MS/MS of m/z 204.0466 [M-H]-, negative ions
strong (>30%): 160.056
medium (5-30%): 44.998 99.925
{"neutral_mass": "205.0539", "candidate_formulas": "C11H8FNO2 (-0.1 ppm), C6H9ClFN5 (+4.0 ppm), C6H11F4NS (-4.7 ppm)", "formula": "C11H8FNO2", "fragments": "160.056 C10H7FN-, 44.998 CHO2-", "rdbe": "8", "groups": "carboxylic acid; benzene ring; pyridine; aryl fluoride", "smiles": "Cc1nc2cc(F)ccc2cc1C(=O)O", "instrument": "Orbitrap ID-X", "collision_energy": "NCE 60%"}
